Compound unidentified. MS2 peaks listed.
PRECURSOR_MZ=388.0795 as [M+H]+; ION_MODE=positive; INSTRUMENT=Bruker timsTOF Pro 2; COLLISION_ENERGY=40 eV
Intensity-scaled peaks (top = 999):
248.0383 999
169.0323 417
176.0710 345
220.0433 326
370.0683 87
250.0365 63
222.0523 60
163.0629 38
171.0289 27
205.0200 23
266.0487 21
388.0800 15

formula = C18H17N3O3S2
smiles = O=C(Nc1nc2c(s1)CCC2)c1csc(-c2ccc(OC)c(OC)c2)n1
